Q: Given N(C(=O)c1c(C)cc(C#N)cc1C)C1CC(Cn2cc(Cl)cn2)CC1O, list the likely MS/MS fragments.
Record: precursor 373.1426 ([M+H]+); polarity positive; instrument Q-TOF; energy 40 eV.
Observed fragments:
77.0391 : 108
79.0548 : 241
103.0064 : 64
103.0548 : 68
130.0655 : 395
132.0816 : 25
158.0608 : 1000
CCS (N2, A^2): 194.3
